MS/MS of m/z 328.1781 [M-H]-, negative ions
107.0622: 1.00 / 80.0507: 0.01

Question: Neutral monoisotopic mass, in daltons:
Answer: 329.1852
Question: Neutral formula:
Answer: C17H23N5O2
Question: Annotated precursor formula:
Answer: C17H22N5O2-
Question: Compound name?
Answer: 3-[(2R,3S)-2-(1-ethyl-1H-pyrazol-4-yl)oxan-3-yl]-1-(4-methylpyridin-3-yl)urea
Question: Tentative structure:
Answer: c1cc(C)c(NC(=O)NC2CCCOC2c2cnn(CC)c2)cn1
Question: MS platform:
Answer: Bruker timsTOF Pro 2
Question: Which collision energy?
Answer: 60 eV
Question: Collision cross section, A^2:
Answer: 181.9
